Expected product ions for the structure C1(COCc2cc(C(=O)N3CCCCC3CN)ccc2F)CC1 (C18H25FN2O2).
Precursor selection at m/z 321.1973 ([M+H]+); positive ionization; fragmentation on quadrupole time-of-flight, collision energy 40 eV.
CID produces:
abundant, above 30% of base peak: 137.0401 207.0825 304.1714
less abundant, 5-30%: 109.0453 98.0971
low abundance, below 5%: 81.0704 233.1216 153.0354 248.1084 234.1298
